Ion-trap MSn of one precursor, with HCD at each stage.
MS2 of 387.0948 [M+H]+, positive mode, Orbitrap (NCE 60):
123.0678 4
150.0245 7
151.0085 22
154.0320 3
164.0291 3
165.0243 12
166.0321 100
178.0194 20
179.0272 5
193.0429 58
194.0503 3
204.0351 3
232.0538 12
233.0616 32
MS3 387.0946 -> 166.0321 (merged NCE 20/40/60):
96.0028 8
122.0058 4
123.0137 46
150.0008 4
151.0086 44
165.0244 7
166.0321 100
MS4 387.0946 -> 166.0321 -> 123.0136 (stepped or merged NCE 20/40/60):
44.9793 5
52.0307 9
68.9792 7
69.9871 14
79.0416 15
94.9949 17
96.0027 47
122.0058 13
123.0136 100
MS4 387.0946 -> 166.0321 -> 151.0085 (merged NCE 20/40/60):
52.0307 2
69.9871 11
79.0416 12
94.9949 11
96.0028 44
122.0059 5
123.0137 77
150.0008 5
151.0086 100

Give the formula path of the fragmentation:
C18H19N4O2S2+ -(C10H11N3OS)-> C8H8NOS+ -(C2H3O)-> C6H5NS+
C18H19N4O2S2+ -(C10H11N3OS)-> C8H8NOS+ -(CH3)-> C7H5NOS+
Which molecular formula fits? C18H18N4O2S2
What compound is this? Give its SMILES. COc1ccc2c(c1)SCC(NNC1=Nc3ccc(OC)cc3SC1)=N2
Which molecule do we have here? 7-methoxy-3-[2-(7-methoxy-2H-1,4-benzothiazin-3-yl)hydrazino]-2H-1,4-benzothiazine
